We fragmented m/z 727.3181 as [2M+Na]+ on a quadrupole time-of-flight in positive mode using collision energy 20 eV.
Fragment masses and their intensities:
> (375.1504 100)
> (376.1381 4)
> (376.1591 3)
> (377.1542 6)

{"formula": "C18H20N6O2"}
